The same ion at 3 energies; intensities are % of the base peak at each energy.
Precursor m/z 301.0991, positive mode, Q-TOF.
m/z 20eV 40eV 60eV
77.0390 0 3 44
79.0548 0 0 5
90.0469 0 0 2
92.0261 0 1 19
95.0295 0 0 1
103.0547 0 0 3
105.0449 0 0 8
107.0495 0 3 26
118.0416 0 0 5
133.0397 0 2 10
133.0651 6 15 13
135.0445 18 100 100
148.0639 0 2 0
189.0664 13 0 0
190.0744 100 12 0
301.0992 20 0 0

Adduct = [M+H]+
Fragments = 189.0664 C10H9N2O2+; 133.0397 C7H5N2O+; 107.0495 C7H7O+; 92.0261 C6H4O+; 77.0390 C6H5+
Formula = C16H13FN2O3
Smiles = COc1ccc(-c2nnc(COc3ccccc3F)o2)cc1
